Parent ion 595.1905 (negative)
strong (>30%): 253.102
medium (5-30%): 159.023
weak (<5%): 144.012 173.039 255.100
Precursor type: [2M-H]-. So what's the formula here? C13H18N2O4S. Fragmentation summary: 253.102 C12H17N2O2S-, 159.023 C5H7N2O2S-, 144.012 C5H6NO2S-. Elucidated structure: Cn1cc(S(=O)(=O)NCC2CC=CCC2)cc1C(=O)O. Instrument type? Bruker timsTOF Pro 2. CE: 60 eV. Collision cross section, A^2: 234.7.
